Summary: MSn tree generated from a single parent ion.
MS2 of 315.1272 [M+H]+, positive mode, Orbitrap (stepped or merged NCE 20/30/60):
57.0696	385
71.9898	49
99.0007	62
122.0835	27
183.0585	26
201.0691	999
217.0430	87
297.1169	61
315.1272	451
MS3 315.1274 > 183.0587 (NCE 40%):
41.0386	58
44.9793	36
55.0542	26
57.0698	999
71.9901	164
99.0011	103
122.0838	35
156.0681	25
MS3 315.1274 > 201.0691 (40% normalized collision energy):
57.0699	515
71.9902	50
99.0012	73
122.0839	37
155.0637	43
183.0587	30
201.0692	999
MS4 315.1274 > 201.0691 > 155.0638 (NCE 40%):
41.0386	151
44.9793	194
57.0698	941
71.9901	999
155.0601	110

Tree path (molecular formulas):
C16H19N4OS+ -(C8H8N2)-> C8H11N2OS+
Provide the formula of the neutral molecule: C16H18N4OS
What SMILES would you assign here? CC(C)CNc1nc(C(=O)Nc2cccc3[nH]ccc23)cs1
